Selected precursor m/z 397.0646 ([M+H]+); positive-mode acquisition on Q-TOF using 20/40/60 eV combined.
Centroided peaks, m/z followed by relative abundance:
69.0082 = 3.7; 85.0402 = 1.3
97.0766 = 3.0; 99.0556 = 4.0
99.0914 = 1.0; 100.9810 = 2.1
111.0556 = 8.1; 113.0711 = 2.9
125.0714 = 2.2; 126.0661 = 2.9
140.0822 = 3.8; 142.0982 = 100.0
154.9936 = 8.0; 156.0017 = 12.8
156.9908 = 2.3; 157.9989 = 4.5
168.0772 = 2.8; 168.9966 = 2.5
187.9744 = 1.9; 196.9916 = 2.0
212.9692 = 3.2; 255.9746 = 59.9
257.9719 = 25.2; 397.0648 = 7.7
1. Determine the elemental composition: C15H14ClFN6O2S
2. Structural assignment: c1cc(Cl)cc(F)c1-c1nnc(NC(=O)N2CCN3C(=O)NCC3C2)s1
3. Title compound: N-[5-(4-chloro-2-fluorophenyl)-1,3,4-thiadiazol-2-yl]-3-oxo-octahydroimidazo[1,5-a]pyrazine-7-carboxamide
